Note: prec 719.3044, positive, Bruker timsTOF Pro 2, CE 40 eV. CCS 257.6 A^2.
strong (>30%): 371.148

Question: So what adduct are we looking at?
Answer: [2M+Na]+
Question: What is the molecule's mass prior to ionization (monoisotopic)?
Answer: 348.1586
Question: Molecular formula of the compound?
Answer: C20H20N4O2
Question: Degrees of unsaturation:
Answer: 13
